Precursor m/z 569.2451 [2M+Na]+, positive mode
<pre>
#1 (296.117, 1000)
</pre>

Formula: C15H16FN3O
Precursor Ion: C30H32F2N6NaO2+
Instrument: Bruker timsTOF Pro 2
Collision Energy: 20 eV
Ccs: 255.6
